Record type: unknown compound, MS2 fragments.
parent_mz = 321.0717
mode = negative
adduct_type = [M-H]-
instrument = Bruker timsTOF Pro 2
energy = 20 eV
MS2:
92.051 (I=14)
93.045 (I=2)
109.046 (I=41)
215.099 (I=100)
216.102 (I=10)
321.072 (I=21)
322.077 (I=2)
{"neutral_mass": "322.0787", "precursor_ion": "C15H14FN2O3S-", "fragments": "109.046 C7H6F-", "formula": "C15H15FN2O3S", "rdbe": "9", "groups": "amide; sulfone; benzene ring; pyridine; aryl fluoride", "smiles": "O=C(CS(=O)(=O)c1ccccn1)NCCc1ccc(F)cc1"}
